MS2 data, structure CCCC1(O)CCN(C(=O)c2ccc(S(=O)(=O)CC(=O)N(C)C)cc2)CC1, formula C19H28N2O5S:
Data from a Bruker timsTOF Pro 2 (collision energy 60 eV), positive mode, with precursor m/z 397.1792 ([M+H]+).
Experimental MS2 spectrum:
strong (>30%): 70.066
medium (5-30%): 104.026 121.029 145.029 72.045 156.082 130.065 157.089
